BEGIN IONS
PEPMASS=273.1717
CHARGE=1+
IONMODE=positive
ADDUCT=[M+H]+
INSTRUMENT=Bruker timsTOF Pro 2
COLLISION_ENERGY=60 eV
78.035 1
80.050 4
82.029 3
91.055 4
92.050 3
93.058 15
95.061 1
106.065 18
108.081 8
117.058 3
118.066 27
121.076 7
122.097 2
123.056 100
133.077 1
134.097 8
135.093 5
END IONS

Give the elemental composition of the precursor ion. C15H21N4O+
Formula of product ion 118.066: C8H8N+
Q: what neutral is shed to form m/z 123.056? C9H14N2
Anyone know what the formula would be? C15H20N4O
Identify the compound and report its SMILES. CCc1cnccc1C(C)NC(=O)c1cnn(C)c1C
What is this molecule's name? N-[1-(3-ethylpyridin-4-yl)ethyl]-1,5-dimethyl-1H-pyrazole-4-carboxamide
